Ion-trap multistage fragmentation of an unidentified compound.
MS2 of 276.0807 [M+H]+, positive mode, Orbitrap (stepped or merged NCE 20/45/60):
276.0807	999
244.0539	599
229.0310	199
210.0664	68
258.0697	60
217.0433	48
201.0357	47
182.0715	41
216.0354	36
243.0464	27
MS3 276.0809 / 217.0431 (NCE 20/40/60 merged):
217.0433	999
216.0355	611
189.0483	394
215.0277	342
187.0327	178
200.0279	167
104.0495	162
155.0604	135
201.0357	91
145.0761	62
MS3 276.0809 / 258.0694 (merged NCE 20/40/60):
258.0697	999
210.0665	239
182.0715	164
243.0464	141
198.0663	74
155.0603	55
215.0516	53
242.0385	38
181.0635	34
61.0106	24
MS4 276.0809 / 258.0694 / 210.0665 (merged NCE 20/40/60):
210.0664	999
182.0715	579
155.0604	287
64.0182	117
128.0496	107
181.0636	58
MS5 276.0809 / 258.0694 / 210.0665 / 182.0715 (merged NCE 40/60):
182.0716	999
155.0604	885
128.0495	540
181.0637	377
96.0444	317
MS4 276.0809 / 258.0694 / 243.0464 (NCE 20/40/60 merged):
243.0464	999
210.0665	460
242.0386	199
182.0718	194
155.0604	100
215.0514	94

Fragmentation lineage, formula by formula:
C13H14N3O2S+, minus C2H5NO gives C11H9N2OS+
C13H14N3O2S+, minus H2O gives C13H12N3OS+, minus CH4S gives C12H8N3O+, minus CO gives C11H8N3+
C13H14N3O2S+, minus H2O gives C13H12N3OS+, minus CH3 gives C12H9N3OS+
{"formula": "C13H13N3O2S", "class": "Pyridines and derivatives / Bipyridines and oligopyridines", "name": "Collismycin A", "smiles": "COc1cc(-c2ccccn2)nc(C=NO)c1SC"}
